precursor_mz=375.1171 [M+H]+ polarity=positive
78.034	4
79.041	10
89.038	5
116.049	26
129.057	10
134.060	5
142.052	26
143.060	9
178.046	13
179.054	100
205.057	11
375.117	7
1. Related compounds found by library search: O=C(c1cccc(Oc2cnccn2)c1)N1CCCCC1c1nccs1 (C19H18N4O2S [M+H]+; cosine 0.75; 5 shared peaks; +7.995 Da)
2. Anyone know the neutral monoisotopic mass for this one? 374.1092
3. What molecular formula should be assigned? C20H12F2N6
4. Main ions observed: 179.054 C10H7F2N+, 178.046 C10H6F2N+, 78.034 C5H4N+
5. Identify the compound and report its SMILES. FC(F)(c1ccc2ncccc2c1)c1nnc2ccc(-c3ccncc3)nn12
6. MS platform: Orbitrap ID-X
7. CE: 60% (normalized)
